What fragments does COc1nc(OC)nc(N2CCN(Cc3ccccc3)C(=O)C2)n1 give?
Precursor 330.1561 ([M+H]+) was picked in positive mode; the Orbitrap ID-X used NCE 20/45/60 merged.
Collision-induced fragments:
s (> 30 %) at m/z 330.1560 [C16H20N5O3+],91.0540 [C7H7+].
m (5–30 %) at m/z 202.1338,169.0720 [C6H9N4O2+],105.0697 [C8H9+].
w (≤ 5 %) at m/z 230.1289,197.1031 [C8H13N4O2+],183.0878 [C7H11N4O2+],69.0446 [C3H5N2+].
